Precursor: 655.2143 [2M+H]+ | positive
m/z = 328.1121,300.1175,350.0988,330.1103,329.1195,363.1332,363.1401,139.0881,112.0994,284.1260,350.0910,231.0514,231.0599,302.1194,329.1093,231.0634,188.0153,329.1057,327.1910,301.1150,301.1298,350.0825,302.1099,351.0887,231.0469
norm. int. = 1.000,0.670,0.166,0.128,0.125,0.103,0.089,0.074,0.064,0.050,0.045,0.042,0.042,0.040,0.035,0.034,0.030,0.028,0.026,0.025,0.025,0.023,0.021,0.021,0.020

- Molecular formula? C17H17N3O2S
- Structure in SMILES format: O=C(c1nc(-c2ccccc2)cs1)N1CCN(C2CC2)C(=O)C1
- Proposed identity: 1-cyclopropyl-4-(4-phenyl-1,3-thiazole-2-carbonyl)piperazin-2-one
- MS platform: Bruker timsTOF Pro 2
- Which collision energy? 40 eV
- CCS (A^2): 242.5
